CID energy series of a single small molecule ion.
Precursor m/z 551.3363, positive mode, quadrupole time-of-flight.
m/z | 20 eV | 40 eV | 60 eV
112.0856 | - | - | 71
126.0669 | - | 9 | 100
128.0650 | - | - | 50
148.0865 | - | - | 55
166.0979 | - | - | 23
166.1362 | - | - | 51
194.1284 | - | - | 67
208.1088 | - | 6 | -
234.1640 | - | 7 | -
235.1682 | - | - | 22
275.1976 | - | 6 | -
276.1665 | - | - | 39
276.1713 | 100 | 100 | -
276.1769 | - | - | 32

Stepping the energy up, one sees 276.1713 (C15H22N3O2+) lose its lead to 126.0669 (C5H8N3O+).
Q: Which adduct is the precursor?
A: [2M+H]+
Q: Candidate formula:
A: C15H21N3O2
Q: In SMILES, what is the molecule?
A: O=C1CC(c2noc(C3CCC3)n2)CN1CC1CCC1
Q: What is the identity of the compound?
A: 4-(5-cyclobutyl-1,2,4-oxadiazol-3-yl)-1-(cyclobutylmethyl)pyrrolidin-2-one
